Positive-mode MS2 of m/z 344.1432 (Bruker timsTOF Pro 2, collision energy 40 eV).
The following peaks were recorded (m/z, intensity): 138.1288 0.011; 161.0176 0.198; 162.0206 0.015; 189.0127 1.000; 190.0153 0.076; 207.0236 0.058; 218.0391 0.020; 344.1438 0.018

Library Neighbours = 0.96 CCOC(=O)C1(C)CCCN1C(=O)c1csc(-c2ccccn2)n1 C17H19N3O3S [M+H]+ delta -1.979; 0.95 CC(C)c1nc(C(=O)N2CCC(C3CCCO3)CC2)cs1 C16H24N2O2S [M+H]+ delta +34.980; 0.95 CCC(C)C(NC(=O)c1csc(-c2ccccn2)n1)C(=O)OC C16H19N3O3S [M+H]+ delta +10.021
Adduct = [M+H]+
Formula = C18H21N3O2S
Smiles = C1COC(C2CCN(C(=O)c3csc(-c4ccccn4)n3)CC2)C1
